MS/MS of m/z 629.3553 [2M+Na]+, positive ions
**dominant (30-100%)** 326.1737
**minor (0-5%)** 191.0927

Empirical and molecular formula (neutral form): C18H25NO3. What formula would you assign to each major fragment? 326.1737 C18H25NNaO3+. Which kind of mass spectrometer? Bruker timsTOF Pro 2. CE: 40 eV. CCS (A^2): 256.3.
